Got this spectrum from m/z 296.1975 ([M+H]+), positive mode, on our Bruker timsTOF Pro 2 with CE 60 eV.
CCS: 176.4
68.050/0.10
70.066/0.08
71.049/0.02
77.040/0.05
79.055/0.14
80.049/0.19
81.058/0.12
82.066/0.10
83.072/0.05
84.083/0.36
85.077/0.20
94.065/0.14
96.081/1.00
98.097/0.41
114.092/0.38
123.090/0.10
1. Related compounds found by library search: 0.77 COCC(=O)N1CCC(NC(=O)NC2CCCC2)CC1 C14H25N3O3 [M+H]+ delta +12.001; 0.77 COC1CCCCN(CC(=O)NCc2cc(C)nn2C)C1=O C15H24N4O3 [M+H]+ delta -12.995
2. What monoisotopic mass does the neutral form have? 295.1896
3. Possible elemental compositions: C15H25N3O3 (+2.1 ppm), C13H27F2N3S (+2.9 ppm), C14H30ClNO3 (-4.1 ppm); 13 CHNOPSFCl formulas within 10 ppm
4. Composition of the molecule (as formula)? C15H25N3O3
5. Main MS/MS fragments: 114.092 C6H12NO+, 98.097 C6H12N+, 96.081 C6H10N+, 94.065 C6H8N+, 85.077 C4H9N2+, 84.083 C5H10N+, 80.049 C5H6N+, 79.055 C6H7+
6. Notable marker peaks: 84.083 = tetrahydropyridinium (piperidine type)
7. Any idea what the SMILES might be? O=C1CN(C(=O)CN2CCCC(OCC3CC3)C2)CCN1
